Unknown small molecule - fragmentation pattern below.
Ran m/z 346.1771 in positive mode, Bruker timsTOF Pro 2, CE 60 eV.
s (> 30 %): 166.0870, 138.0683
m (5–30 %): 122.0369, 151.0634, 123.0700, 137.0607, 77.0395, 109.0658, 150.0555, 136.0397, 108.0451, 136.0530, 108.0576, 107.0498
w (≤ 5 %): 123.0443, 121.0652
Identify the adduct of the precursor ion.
[M+H]+
State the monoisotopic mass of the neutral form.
345.1689
Molecular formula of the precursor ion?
C18H24N3O4+
Peak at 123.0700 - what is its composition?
C7H9NO+
Deduce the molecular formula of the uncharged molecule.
C18H23N3O4
Substructures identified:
lactam; methoxy; tertiary amine; benzene ring
Top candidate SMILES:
COc1cc(OC)cc(N2CCC(N(C)Cc3cnoc3C)C2=O)c1
